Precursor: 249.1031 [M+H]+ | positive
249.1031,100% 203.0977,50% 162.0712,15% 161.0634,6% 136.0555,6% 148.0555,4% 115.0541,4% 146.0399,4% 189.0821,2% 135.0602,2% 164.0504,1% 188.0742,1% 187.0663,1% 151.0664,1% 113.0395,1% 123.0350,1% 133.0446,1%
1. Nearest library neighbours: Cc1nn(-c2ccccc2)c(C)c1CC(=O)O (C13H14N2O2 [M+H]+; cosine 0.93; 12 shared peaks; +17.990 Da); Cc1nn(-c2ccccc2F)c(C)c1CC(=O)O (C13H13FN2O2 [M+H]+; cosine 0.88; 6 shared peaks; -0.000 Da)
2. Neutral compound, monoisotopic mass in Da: 248.0961
3. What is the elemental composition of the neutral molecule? C13H13FN2O2
4. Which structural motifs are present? carboxylic acid, benzene ring, pyrazole, aryl fluoride
5. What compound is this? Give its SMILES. Cc1nn(-c2ccc(F)cc2)c(C)c1CC(=O)O
6. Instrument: Orbitrap ID-X
7. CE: merged NCE 20/45/60
